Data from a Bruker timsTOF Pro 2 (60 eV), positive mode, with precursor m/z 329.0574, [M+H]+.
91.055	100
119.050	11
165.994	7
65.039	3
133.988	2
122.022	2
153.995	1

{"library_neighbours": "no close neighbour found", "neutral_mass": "328.0493", "formula": "C14H11F3N2O2S", "rdbe": "9", "smiles": "O=C(NCc1nc(C(F)(F)F)cs1)C1COc2ccccc21"}
